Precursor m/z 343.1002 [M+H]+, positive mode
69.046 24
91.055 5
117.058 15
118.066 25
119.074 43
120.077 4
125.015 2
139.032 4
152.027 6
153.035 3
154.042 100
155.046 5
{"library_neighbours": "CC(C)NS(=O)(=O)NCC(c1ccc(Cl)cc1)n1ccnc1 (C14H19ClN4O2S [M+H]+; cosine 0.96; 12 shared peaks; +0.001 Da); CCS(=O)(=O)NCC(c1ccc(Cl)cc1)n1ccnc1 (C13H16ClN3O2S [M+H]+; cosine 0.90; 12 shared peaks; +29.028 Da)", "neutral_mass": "342.0917", "formula": "C14H19ClN4O2S", "diagnostic_ions": "125.015 = chlorobenzyl; 91.055 = benzyl/tropylium", "smiles": "CCCNS(=O)(=O)NCC(c1ccc(Cl)cc1)n1ccnc1", "instrument": "Bruker timsTOF Pro 2", "collision_energy": "40 eV", "ccs": "182.3"}
